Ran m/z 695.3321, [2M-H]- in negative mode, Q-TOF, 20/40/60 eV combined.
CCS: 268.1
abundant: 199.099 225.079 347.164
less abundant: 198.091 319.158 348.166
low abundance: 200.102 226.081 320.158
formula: C19H20N6O
smiles: C#CCCC1(CCC(=O)Nc2cccc(-c3nc(C4CC4)n[nH]3)c2)N=N1
